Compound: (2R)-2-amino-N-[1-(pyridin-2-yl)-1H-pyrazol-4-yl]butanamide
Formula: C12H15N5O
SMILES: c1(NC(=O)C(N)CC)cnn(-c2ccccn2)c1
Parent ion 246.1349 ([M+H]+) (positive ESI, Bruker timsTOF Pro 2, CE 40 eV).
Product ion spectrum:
idx	m/z	RelativeIntensity %
1	78.0339	47
2	105.0450	23
3	106.0633	5
4	107.0607	100
5	119.0601	8
6	131.0605	7
7	134.0722	93
8	146.0724	4
9	160.0499	6
10	161.0832	49
11	187.0619	21
12	201.1149	11
CCS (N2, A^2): 158.1
